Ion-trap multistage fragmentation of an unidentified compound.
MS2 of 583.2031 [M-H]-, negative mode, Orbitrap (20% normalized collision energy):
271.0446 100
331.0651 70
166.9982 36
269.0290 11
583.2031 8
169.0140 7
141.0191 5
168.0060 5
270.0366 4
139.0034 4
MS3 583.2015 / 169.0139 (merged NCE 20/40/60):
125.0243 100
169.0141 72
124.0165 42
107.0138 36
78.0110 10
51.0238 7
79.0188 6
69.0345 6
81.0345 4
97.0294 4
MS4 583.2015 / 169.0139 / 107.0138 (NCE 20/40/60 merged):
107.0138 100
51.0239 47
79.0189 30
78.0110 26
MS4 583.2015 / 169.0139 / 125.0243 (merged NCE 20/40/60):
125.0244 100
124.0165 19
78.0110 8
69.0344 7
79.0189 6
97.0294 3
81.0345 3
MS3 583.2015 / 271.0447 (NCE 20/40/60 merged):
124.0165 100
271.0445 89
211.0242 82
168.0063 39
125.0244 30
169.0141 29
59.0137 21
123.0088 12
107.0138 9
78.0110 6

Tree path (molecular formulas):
C27H35O14-, minus C20H30O9 gives C7H5O5-, minus CH2O3 gives C6H3O2-
C27H35O14-, minus C20H30O9 gives C7H5O5-, minus CO2 gives C6H5O3-
C27H35O14-, minus C16H24O6 gives C11H11O8-
Which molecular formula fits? C27H36O14. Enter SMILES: OC1C(O)C(COC(=O)c2cc(O)c(O)c(O)c2)OC(OC2(O)C(=CC(C)(C)O)C(=O)C(C)(C)C(=O)C2(C)C)C1O.
